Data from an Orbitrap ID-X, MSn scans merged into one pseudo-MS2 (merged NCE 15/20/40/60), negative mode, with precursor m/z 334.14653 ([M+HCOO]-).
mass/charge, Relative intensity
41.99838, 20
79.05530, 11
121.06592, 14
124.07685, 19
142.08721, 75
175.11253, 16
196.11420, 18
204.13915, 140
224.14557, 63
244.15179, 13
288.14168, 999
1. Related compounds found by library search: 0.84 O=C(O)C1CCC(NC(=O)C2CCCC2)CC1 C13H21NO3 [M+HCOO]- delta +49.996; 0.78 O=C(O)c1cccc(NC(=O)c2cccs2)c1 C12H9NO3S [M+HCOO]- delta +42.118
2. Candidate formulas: C10H20FN7S (-0.6 ppm), C14H21F2NO3 (-2.2 ppm), C7H21F2N7OS (-4.5 ppm); 9 CHNOPSFCl formulas within 5 ppm
3. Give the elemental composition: C14H21F2NO3
4. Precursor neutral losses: CH2O2 (formic acid from the adduct) to 288.14168
5. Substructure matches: carboxylic acid, amide, piperidine
6. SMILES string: O=C(O)CC1CCN(C(=O)C2CCC(F)(F)CC2)CC1
